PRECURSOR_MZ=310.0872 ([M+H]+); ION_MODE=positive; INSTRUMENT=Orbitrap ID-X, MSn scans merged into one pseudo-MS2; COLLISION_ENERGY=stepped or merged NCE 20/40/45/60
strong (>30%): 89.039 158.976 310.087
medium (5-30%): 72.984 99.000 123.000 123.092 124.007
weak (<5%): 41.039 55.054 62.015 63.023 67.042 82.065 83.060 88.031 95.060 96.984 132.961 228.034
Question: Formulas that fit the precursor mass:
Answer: C15H17Cl2N3 (-0.1 ppm), C10H13F6NO3 (-0.1 ppm), C18H12FNO3 (-0.6 ppm), C21H11NO2 (+3.1 ppm); 28 CHNOPSFCl formulas within 5 ppm
Question: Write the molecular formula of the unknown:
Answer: C15H17Cl2N3
Question: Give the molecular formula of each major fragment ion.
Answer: 228.034 C11H12Cl2N+; 158.976 C7H5Cl2+; 124.007 C7H5Cl+; 123.092 C7H11N2+; 123.000 C7H4Cl+; 89.039 C7H5+; 82.065 C5H8N+; 63.023 C5H3+
Question: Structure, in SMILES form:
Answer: N1(Cc2ccc(Cl)cc2Cl)CC(Cn2ccnc2C)C1
